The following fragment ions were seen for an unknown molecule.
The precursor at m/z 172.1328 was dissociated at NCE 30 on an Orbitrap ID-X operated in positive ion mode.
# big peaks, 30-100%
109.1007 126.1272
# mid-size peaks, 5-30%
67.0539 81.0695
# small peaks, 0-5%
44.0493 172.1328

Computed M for [M+H]+: 172.1328 - 1.0073 = 171.1255
Of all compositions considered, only C9H17NO2 agrees within 5 ppm (error -2.4 ppm, RDBE 2).
Fragment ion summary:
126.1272 C8H16N+, loss of formic acid (or H2O + CO) (CH2O2)
109.1007 C8H13+, loss of CH5NO2
81.0695 C6H9+, loss of C3H9NO2
67.0539 C5H7+, loss of C4H11NO2
Fragment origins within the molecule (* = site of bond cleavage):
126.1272 *C(C)(N)C1CCCCC1
109.1007 *C(*)(C)C1CCCCC1
81.0695 *C1CCCCC1
67.0539 *CCCCC*
Structure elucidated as CC(N)(C(=O)O)C1CCCCC1; its formula is C9H17NO2.
